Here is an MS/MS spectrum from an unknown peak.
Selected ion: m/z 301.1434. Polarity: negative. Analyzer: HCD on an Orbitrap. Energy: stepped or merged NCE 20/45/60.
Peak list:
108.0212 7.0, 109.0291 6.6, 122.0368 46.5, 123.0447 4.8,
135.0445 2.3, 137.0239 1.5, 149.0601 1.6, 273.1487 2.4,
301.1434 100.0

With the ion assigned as [M-H]-, the free molecule has mass 301.1434 + 1.0073 = 302.1507.
For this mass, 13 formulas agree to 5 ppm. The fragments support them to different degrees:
C12H23N4O3P -0.3 ppm, 97%
C11H19FN6O3 +1.4 ppm, 97%
C18H22O4 -3.7 ppm, 100%
Chosen: C18H22O4. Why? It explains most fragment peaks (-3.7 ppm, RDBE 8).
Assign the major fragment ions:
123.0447 C7H7O2-, loss of C11H14O2
122.0368 C7H6O2-, loss of C11H15O2
109.0291 C6H5O2-, loss of C12H16O2
108.0212 C6H4O2-, loss of C12H17O2
Compound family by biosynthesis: Shikimates and Phenylpropanoids > Lignans > Dibenzylbutane lignans
Taken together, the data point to Masoprocol (C18H22O4; CC(Cc1ccc(O)c(O)c1)C(C)Cc1ccc(O)c(O)c1).
